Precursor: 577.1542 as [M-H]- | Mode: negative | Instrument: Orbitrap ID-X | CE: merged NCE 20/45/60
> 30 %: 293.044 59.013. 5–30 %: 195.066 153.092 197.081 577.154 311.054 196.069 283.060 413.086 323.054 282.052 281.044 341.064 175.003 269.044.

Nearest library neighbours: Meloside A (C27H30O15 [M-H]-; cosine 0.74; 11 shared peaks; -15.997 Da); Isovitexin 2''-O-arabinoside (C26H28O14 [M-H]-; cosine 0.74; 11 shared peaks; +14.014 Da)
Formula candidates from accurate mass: C27H41Cl2O3PS2 (+0.5 ppm), C24H25ClF6N6O2 (-2.9 ppm), C27H30O14 (-3.6 ppm), C25H35ClO11S (+4.5 ppm); 402 CHNOPSFCl formulas within 5 ppm
Q: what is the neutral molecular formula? C27H30O14
Note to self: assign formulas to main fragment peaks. 413.086 C21H17O9-; 323.054 C18H11O6-; 311.054 C17H11O6-; 293.044 C17H9O5-; 283.060 C16H11O5-; 282.052 C16H10O5-; 281.044 C16H9O5-; 59.013 C2H3O2-
NP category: Shikimates and Phenylpropanoids > Flavonoids > Flavones
Elucidated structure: CC1OC(OC2C(c3c(O)cc4oc(-c5ccc(O)cc5)cc(=O)c4c3O)OC(CO)C(O)C2O)C(O)C(O)C1O
Which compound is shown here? isovitexin 2''-O-rhamnoside
